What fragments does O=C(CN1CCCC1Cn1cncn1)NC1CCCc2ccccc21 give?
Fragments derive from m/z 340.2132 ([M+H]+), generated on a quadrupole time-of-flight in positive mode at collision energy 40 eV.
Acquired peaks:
{"data": [[87.055,5,"C3H7N2O+"],[91.054,10,"C7H7+"],[96.081,47,"C6H10N+"],[113.108,2,"C6H13N2+"],[116.062,2,"C9H8+"],[129.070,3,"C10H9+"],[131.086,100,"C10H11+"],[141.103,36,"C7H13N2O+"],[165.114,4,"C8H13N4+"]]}
Collision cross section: 188.8
